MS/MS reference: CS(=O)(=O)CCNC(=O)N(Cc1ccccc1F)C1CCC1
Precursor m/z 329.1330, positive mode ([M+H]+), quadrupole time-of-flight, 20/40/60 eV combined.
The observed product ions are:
83.0294 (5), 109.0453 (100, C7H6F+), 206.0984 (9, C12H13FNO+)
